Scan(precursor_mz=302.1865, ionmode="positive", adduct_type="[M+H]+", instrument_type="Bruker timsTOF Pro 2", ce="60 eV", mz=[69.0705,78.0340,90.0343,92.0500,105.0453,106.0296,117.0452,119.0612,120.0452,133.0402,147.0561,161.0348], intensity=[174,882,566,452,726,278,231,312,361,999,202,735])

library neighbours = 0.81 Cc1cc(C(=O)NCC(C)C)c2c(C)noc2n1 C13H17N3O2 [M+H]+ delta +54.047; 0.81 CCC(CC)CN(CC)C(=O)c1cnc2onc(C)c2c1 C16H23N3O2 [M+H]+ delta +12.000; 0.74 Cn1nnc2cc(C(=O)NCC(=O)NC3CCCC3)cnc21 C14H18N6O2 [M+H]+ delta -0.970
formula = C17H23N3O2
fragments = 161.0348 C8H5N2O2+; 133.0402 C7H5N2O+; 78.0340 C5H4N+
smiles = Cc1cc(C(=O)NC2CCCCCCC2)c2c(C)noc2n1
